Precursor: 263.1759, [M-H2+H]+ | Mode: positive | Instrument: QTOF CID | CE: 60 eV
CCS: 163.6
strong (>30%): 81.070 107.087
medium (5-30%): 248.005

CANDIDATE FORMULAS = C8H24N8S (-0.7 ppm), C15H24N2O2 (+1.9 ppm), C10H25ClN6 (+5.1 ppm); 7 CHNOPSFCl formulas within 10 ppm
FORMULA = C15H24N2O2
PRECURSOR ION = C15H23N2O2+
FRAGMENTS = 107.087 C8H11+; 81.070 C6H9+
GROUPS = amide; lactam
SMILES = CN1CN(C(=O)C2CCC3CCCCC3C2)CC1=O
